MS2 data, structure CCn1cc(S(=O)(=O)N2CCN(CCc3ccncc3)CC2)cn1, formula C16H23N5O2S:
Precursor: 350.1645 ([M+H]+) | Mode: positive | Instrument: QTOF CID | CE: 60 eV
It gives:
97.077|100
159.023|63
109.077|40
81.045|30
83.061|27
70.066|20
99.092|18
68.050|18
111.056|12
82.053|11
130.992|8
95.061|6
67.029|5
106.066|5
96.068|5
161.018|3
160.021|3
143.028|2
69.044|2
85.076|2
